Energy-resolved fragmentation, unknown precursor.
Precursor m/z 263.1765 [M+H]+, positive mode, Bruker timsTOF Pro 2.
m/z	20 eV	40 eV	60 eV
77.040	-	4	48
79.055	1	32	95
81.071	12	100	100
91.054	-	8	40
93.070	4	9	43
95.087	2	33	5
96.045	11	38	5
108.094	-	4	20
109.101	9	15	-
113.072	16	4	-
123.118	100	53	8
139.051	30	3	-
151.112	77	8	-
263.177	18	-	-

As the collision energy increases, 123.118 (C9H15+) gives way to 81.071 (C6H9+) as the dominant ion.
1. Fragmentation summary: 151.112 C10H15O+; 139.051 C6H7N2O2+; 123.118 C9H15+; 113.072 C5H9N2O+; 109.101 C8H13+; 108.094 C8H12+; 96.045 C5H6NO+; 95.087 C7H11+
2. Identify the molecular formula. C15H22N2O2
3. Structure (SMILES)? CC(C)=CC1C(C(=O)NCc2cc(C)on2)C1(C)C
